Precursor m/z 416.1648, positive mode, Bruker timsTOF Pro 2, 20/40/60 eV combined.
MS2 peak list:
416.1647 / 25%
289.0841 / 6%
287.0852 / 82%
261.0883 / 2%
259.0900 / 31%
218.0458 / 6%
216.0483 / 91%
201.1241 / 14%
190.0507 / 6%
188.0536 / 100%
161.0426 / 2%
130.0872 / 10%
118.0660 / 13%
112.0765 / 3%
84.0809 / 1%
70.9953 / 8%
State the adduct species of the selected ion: [M+H]+. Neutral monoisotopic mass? 415.1566. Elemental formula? C21H25N3O4S. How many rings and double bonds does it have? 11. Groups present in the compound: carboxylic acid; amide; benzene ring; piperidine; thiazole. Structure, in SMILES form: Cc1ccc(-c2nc(CC(=O)N(C)CC(=O)N3CCC(C(=O)O)CC3)cs2)cc1.
